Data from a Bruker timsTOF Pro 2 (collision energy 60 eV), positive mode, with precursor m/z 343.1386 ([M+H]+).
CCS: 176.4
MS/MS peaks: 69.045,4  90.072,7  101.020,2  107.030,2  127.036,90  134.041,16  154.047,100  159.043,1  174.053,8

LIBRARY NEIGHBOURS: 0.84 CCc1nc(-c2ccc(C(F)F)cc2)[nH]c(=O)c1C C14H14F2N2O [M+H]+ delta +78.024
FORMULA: C15H17F3N4O2
RDBE: 8
SMILES: CCN(CC(=O)Nc1ccccc1C(F)(F)F)Cc1nc(C)no1
